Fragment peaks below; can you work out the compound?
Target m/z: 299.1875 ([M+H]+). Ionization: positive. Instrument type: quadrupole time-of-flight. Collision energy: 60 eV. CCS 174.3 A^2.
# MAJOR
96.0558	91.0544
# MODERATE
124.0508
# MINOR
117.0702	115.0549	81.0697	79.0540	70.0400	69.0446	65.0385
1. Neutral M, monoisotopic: 298.1794
2. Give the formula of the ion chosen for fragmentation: C17H23N4O+
3. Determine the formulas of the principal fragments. 124.0508 C5H6N3O+, 117.0702 C9H9+, 115.0549 C9H7+, 96.0558 C4H6N3+, 91.0544 C7H7+
4. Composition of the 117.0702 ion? C9H9+
5. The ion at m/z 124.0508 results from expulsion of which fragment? C12H17N
6. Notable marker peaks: 91.0544 = benzyl/tropylium
7. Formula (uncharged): C17H22N4O
8. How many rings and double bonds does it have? 9
9. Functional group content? amide; benzene ring
10. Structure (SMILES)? c1ccccc1CC1(NC(=O)CCc2nnc[nH]2)CCCC1
11. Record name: N-(1-benzylcyclopentyl)-3-(4H-1,2,4-triazol-3-yl)propanamide
